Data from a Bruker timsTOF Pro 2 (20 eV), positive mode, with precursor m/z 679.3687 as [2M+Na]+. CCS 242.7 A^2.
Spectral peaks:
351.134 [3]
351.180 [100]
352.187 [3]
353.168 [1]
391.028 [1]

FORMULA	C18H24N4O2
FRAGMENTS	351.180 C18H24N4NaO2+
